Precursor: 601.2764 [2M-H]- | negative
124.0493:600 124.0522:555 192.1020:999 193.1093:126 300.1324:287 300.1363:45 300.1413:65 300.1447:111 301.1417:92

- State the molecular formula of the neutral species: C16H19N3O3
- Annotate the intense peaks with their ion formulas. 300.1363 C16H18N3O3-, 192.1020 C11H14NO2-, 124.0522 C5H6N3O-
- Putative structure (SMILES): Cc1cccc(CC(CNC(=O)Cn2cccn2)C(=O)O)c1
- Which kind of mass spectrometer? Bruker timsTOF Pro 2
- CE: 60 eV
- Collision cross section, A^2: 243.5
